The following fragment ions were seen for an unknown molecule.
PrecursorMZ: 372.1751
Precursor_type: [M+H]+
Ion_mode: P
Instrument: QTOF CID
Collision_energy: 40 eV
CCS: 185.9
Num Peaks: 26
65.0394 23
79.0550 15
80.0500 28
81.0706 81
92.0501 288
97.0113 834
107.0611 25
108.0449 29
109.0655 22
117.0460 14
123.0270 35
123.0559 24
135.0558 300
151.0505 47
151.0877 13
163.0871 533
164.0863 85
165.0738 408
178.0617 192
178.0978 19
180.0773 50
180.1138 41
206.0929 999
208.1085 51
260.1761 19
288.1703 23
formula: C20H25N3O2S
smiles: CCn1cnc2c(c1=O)CCN(C(=O)C1(c3cccs3)CCCCC1)C2
